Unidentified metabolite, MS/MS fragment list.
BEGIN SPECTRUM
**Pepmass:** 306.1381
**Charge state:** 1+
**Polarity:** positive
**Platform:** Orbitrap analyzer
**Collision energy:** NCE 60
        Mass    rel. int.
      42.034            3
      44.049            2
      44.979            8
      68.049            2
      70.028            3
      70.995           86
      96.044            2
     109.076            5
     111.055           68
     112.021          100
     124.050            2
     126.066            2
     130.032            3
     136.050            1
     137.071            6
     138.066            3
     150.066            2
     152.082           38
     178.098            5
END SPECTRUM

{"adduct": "[M+H]+", "formula": "C14H19N5OS", "smiles": "COc1cc(N2CCN(Cc3csc(C)n3)CC2)ncn1"}
